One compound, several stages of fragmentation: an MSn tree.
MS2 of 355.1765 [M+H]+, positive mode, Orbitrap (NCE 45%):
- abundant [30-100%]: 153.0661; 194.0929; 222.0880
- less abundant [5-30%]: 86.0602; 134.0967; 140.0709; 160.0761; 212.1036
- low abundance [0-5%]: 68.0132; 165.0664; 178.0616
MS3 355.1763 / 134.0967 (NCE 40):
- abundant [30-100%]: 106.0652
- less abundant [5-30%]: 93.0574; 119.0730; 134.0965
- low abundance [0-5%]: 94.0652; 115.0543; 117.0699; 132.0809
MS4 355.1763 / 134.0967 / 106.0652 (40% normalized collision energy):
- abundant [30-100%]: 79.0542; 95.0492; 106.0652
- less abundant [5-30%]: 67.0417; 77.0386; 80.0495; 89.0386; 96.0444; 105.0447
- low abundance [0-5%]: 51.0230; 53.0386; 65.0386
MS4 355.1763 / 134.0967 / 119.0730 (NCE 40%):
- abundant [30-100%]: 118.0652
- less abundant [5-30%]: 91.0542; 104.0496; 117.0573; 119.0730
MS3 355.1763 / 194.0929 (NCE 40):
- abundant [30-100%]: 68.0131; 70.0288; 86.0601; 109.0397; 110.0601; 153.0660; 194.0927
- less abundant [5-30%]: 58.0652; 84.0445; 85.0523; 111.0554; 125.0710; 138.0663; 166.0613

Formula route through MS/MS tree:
C19H23N4O3+, minus C10H11N3O3 gives C9H12N+, minus C2H4 gives C7H8N+
C19H23N4O3+, minus C10H11N3O3 gives C9H12N+, minus CH3 gives C8H9N+
C19H23N4O3+, minus C10H11NO gives C9H12N3O2+
What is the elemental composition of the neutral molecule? C19H22N4O3. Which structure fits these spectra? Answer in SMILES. CC1Cc2ccccc2N1C(=O)Cc1nc(=O)cc(N2CCOCC2)[nH]1.
